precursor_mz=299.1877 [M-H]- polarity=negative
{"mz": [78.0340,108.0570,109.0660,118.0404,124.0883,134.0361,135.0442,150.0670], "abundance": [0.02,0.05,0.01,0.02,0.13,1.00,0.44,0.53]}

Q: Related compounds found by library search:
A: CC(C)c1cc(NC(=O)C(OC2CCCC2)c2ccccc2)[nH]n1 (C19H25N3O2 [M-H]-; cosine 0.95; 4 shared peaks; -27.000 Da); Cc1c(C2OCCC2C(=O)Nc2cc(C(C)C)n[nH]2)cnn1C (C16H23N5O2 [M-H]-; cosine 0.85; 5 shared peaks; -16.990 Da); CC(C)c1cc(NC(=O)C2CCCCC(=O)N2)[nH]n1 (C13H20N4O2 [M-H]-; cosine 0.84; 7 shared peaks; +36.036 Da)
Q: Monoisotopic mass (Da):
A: 300.1950
Q: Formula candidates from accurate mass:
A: C17H24N4O (-0.1 ppm), C15H29N2O2P (-5.6 ppm), C17H29FOS (+8.9 ppm), C9H25FN6O4 (+9.5 ppm); 12 CHNOPSFCl formulas within 10 ppm
Q: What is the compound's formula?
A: C17H24N4O
Q: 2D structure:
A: CCN(C)C(C(=O)Nc1cc(C(C)C)n[nH]1)c1ccccc1
Q: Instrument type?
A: Bruker timsTOF Pro 2
Q: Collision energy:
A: 60 eV
Q: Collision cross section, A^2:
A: 192.9
